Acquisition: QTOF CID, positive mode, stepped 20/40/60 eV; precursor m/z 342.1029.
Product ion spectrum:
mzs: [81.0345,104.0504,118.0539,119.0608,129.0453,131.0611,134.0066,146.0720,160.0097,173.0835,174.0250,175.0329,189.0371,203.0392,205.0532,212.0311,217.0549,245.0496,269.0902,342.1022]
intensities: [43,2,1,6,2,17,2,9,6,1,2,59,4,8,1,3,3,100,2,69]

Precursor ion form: [M+H]+
What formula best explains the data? C16H15N5O2S
Top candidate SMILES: Cn1c2ccccc2n2c(SCC(=O)NCc3ccco3)nnc12
